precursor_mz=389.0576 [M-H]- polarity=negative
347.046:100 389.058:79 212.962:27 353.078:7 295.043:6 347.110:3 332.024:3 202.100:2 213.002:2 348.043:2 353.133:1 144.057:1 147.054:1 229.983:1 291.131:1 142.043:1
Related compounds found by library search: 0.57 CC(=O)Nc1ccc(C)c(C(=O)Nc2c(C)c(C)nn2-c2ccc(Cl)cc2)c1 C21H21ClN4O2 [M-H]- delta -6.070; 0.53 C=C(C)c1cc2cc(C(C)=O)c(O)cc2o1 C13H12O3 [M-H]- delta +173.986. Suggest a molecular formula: C18H16Cl2N4O2. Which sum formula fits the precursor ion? C18H15Cl2N4O2-. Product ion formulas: 353.078 C18H14ClN4O2-; 347.046 C16H13Cl2N4O-; 212.962 C8H3Cl2N2O-. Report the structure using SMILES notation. CC(=O)N(C)c1ccccc1NCc1nnc(-c2ccc(Cl)cc2Cl)o1. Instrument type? Bruker timsTOF Pro 2. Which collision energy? stepped 20/40/60 eV. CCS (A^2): 193.6.
